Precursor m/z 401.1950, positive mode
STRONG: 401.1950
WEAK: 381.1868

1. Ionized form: [M+H]+
2. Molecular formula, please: C22H23F3N4
3. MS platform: Orbitrap ID-X
4. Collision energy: NCE 20
